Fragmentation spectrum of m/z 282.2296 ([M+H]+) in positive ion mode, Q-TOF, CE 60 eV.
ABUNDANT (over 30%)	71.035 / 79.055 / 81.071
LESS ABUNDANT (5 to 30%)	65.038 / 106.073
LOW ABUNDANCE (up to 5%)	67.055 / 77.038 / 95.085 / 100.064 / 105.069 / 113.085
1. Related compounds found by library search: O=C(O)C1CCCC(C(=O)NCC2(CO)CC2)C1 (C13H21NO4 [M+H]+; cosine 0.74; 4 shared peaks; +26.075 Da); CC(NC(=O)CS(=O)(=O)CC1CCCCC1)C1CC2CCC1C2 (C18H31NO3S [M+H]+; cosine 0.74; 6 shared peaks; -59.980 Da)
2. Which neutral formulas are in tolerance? C11H28FN5O2 (-1.4 ppm), C14H27N5O (+2.7 ppm)
3. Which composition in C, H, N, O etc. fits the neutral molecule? C14H27N5O
4. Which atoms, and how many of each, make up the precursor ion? C14H28N5O+
5. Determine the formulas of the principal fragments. 81.071 C6H9+, 79.055 C6H7+, 71.035 CH3N4+
6. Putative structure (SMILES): n1(CCC)nnnc1CNC(C)(CO)C1CCCCC1
